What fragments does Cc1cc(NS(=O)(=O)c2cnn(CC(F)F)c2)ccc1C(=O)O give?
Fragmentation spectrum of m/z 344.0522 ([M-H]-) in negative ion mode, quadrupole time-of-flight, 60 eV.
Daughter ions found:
mass = [65.015, 89.015, 90.023, 91.030, 103.024, 104.050, 105.058, 106.066, 111.037, 116.050, 130.066, 131.043, 131.060, 143.061, 144.069, 149.048, 155.061, 169.077, 180.013, 207.021]
RelativeIntensity = [15, 45, 100, 86, 4, 31, 41, 52, 31, 4, 5, 18, 7, 12, 8, 8, 10, 5, 23, 5]
Collision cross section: 175.6
